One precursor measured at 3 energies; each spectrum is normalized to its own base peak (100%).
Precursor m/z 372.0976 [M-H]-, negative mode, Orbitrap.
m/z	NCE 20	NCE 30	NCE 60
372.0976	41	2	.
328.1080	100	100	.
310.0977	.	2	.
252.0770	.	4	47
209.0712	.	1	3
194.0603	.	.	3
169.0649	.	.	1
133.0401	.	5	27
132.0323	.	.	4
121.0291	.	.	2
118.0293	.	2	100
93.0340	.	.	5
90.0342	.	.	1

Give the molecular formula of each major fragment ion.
328.1080 C20H14N3O2-; 252.0770 C14H10N3O2-
Which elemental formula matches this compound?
C21H15N3O4
Name:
Deferasirox
What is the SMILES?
O=C(O)c1ccc(-n2nc(-c3ccccc3O)nc2-c2ccccc2O)cc1
